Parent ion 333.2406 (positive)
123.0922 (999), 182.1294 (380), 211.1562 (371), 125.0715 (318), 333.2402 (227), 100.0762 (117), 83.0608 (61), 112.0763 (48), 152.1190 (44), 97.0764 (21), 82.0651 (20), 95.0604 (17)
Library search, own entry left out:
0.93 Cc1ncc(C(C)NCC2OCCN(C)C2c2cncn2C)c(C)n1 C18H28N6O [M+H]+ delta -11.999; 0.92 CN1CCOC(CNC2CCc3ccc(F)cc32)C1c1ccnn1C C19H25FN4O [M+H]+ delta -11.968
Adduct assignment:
[M+H]+
Best-fit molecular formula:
C17H28N6O
Can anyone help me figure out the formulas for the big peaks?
211.1562 C10H19N4O+; 182.1294 C9H16N3O+; 123.0922 C7H11N2+
Please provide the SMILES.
C1CN(C)C(c2cncn2C)C(CNC(C)c2cc(C)n(C)n2)O1
MS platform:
Bruker timsTOF Pro 2
Collision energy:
20/40/60 eV combined
CCS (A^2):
179.1
